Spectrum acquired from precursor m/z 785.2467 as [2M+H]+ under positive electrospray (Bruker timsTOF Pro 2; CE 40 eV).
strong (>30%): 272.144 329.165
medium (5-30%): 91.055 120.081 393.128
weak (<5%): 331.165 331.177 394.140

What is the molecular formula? C22H20N2O3S
Name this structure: N-(9H-fluoren-2-yl)-2-(phenylmethanesulfonamido)acetamide
Write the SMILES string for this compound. C1c2ccccc2-c2ccc(NC(=O)CNS(=O)(=O)Cc3ccccc3)cc21
